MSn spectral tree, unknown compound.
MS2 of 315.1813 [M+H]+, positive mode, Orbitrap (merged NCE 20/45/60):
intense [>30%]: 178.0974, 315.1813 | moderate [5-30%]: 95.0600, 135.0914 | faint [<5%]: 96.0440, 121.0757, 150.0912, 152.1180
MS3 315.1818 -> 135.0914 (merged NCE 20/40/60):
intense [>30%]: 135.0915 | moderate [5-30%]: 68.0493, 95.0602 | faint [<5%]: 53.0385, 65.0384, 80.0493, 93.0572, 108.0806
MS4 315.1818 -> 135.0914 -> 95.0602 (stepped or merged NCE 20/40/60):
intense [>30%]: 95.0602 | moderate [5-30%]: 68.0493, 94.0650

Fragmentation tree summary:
C17H23N4O2+ -(C9H12N2O2)-> C8H11N2+ -(C3H4)-> C5H7N2+
formula	C17H22N4O2
smiles	CCOc1ccc(NC(=O)N2CC(Cn3cc(C)cn3)C2)cc1
